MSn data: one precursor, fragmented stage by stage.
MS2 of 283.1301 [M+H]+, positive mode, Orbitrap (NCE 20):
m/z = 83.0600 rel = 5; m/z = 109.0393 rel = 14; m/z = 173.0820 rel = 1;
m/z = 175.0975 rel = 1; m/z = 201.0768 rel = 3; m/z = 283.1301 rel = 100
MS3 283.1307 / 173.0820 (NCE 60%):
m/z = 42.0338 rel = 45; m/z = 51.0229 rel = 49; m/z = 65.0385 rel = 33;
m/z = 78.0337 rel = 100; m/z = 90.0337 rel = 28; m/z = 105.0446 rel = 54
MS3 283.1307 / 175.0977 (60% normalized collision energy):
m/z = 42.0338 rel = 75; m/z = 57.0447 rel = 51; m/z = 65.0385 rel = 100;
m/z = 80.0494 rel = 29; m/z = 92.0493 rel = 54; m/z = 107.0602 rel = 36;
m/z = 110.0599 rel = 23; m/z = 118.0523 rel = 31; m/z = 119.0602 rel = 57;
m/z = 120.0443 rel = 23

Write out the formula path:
C14H15N6O+, minus C5H6N2O gives C9H9N4+
C14H15N6O+, minus C5H4N2O gives C9H11N4+
- Give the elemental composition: C14H14N6O
- Which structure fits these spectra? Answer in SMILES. C(=O)(Nc1cccc(-c2n[nH]c(C)n2)c1)c1cnn(C)c1
- Putative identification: 1-methyl-N-[3-(5-methyl-1H-1,2,4-triazol-3-yl)phenyl]-1H-pyrazole-4-carboxamide
